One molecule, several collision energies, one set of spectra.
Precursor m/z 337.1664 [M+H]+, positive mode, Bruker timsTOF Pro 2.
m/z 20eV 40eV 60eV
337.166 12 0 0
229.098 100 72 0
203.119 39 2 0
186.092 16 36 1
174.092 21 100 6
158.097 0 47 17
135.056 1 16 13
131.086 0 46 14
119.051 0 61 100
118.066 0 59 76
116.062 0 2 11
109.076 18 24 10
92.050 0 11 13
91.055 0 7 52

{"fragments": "229.098 C13H13N2O2+; 203.119 C12H15N2O+; 186.092 C12H12NO+; 174.092 C11H12NO+; 158.097 C11H12N+; 135.056 C7H7N2O+; 118.066 C8H8N+; 109.076 C6H9N2+", "formula": "C19H20N4O2", "smiles": "Cc1ccc(-c2nc(CCNC(=O)NCc3cccnc3)co2)cc1"}
